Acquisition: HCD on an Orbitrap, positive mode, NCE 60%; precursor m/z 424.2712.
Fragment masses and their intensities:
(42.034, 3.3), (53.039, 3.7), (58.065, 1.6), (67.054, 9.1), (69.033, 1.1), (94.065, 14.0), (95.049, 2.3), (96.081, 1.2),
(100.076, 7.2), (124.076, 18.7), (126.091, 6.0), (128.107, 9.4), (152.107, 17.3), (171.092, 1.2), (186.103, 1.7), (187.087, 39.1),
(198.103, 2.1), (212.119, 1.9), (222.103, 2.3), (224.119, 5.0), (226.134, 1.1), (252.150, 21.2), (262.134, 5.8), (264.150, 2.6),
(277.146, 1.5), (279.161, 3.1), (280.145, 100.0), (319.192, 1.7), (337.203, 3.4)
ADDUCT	[M+H]+
CANDIDATE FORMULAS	C18H39Cl2N7 (-1.1 ppm), C24H33N5O2 (+1.2 ppm), C22H38N3O3P (-2.7 ppm), C20H41NO6S (-3.6 ppm), C18H35F2N5O4 (-4.2 ppm); 21 CHNOPSFCl formulas within 5 ppm
FORMULA	C24H33N5O2
FRAGMENTS	280.145 C17H18N3O+, 252.150 C16H18N3+, 124.076 C7H10NO+
DIAGNOSTIC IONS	100.076 = methylene-morpholinium
GROUPS	amide, tertiary amine, benzene ring, piperidine, morpholine
SMILES	Cc1ccc(-c2ccc(N3CCCC(C(=O)NCCCN4CCOCC4)C3)nn2)cc1
NAME	1-[6-(4-METHYLPHENYL)PYRIDAZIN-3-YL]-N-[3-(MORPHOLIN-4-YL)PROPYL]PIPERIDINE-3-CARBOXAMIDE
